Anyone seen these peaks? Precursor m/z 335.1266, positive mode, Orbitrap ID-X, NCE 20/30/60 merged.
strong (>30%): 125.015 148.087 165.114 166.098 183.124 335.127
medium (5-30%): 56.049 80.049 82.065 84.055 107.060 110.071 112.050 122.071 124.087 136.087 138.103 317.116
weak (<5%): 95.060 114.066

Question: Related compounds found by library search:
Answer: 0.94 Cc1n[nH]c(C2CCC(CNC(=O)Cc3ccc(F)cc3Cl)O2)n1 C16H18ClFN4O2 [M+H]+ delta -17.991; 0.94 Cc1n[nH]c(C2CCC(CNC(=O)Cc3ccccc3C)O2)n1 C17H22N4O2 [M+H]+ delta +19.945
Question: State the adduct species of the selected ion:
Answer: [M+H]+
Question: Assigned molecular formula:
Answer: C16H19ClN4O2
Question: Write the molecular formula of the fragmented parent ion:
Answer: C16H20ClN4O2+
Question: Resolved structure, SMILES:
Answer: Cc1nc(C2CCC(CNC(=O)Cc3ccccc3Cl)O2)n[nH]1
